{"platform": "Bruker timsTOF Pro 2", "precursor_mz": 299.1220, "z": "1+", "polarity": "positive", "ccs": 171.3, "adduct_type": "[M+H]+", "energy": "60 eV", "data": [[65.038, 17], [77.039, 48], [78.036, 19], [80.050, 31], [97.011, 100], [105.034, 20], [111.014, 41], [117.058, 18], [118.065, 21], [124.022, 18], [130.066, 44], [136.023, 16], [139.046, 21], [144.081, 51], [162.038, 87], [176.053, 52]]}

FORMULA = C17H18N2OS
GROUPS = amide; benzene ring; thiazole
SMILES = O=C(NC(c1nc(C2CC2)cs1)C1CC1)c1ccccc1
